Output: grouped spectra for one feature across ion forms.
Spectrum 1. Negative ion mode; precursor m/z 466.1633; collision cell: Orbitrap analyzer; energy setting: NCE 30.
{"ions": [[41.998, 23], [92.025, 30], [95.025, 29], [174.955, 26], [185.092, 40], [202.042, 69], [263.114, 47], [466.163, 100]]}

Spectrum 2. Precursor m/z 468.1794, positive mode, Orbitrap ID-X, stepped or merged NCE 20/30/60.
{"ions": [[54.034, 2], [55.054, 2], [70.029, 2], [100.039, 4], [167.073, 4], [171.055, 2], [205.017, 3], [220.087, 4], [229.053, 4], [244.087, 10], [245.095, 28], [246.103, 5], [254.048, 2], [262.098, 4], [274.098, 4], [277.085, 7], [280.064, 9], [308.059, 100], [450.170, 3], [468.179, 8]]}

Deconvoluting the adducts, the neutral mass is 467.1706 from 466.1633 as [M-H]-; 467.1721 from 468.1794 as [M+H]+.
{"formula": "C24H26ClN5O3", "fragments": "from the [M-H]- precursor, 263.114 C12H15N4O3-; 202.042 C12H9ClN-; 185.092 C8H13N2O3-; 92.025 C4H2N3-; 41.998 CNO-", "name": "Citarinostat", "smiles": "O=C(CCCCCCNC(=O)c1cnc(N(c2ccccc2)c2ccccc2Cl)nc1)NO"}
